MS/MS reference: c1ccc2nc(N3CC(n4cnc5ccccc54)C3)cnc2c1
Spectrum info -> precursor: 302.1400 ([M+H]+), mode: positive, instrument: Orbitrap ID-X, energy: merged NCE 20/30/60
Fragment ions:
# 0-5%
104.0494 130.0399 145.0760 183.0793
# 5-30%
129.0447 157.0761
# 30-100%
131.0603 147.0552 184.0870 302.1399
